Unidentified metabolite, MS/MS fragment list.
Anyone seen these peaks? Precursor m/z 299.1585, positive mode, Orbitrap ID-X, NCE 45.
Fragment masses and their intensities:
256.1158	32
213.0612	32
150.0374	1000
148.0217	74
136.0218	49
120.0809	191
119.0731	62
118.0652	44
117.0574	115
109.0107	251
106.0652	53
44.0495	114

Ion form [M+H]+; neutral M computed as 299.1585 - 1.0073 = 298.1512.
Q: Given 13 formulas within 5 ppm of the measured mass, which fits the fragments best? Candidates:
C15H23FN2OS -1.0 ppm, 97%
C18H22N2S +2.9 ppm, 100%
C10H18N8O3 +3.5 ppm, 85%
The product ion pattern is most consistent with C18H22N2S (mass error +2.9 ppm, RDBE 9).
Fragment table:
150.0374 C8H8NS+, loss of C10H15N
148.0217 C8H6NS+, loss of C10H17N
136.0218 C7H6NS+, loss of C11H17N
120.0809 C8H10N+, loss of C10H13NS
119.0731 C8H9N+, loss of C10H14NS
117.0574 C8H7N+, loss of C10H16NS
109.0107 C6H5S+, loss of C12H18N2
106.0652 C7H8N+, loss of C11H15NS
44.0495 C2H6N+, loss of C16H17NS
Candidate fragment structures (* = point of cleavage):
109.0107 *Sc1ccccc1*
Assign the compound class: Diazinanes / Piperazines
Identification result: Vortioxetine (C18H22N2S) with SMILES Cc1ccc(Sc2ccccc2N2CCNCC2)c(C)c1.
